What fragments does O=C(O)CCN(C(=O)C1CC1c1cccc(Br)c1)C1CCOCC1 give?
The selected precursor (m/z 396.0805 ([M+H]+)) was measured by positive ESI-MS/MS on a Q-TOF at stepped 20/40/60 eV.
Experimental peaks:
STRONG [over 30%]: 144.058 [C10H8O+] / 174.113 [C8H16NO3+]. MEDIUM [5 to 30%]: 114.092 [C6H12NO+] / 115.055 [C9H7+] / 116.062 [C9H8+] / 222.976 [C10H8BrO+] / 312.023 [C13H15BrNO3+] / 378.071 [C18H21BrNO3+] / 396.081 [C18H23BrNO4+]. WEAK [up to 5%]: 102.055 [C4H8NO2+] / 294.013 [C13H13BrNO2+] / 336.061 [C16H19BrNO2+].
CCS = 186.1
